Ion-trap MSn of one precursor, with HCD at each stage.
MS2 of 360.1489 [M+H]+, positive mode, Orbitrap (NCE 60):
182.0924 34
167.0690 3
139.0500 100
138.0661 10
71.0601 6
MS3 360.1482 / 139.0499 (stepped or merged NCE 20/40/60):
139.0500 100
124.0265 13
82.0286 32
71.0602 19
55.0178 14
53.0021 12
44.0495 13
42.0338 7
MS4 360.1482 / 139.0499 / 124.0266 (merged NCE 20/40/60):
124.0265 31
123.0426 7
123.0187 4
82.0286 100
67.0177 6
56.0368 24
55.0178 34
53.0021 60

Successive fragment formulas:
C17H22N5O2S+, minus C11H15N3S gives C6H7N2O2+, minus CH3 gives C5H4N2O2+
FORMULA: C17H21N5O2S
SMILES: n1(C)cc(C(=O)NCCn2nc(C)c(-c3cccs3)c2C)c(OC)n1
